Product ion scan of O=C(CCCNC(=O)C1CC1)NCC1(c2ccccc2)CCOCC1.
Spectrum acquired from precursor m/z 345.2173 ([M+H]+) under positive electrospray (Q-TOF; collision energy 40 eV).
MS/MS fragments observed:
ABUNDANT [> 30 %]:
69.034 [C4H5O+] 86.060 [C4H8NO+] 91.055 [C7H7+] 129.071 [C10H9+] 260.165 [C16H22NO2+]
LESS ABUNDANT [5–30 %]:
85.076 [C4H9N2+] 131.086 [C10H11+] 142.078 [C11H10+] 145.102 [C11H13+] 154.087 [C8H12NO2+] 157.102 [C12H13+] 259.181 [C16H23N2O+]
Ion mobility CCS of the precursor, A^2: 188.9
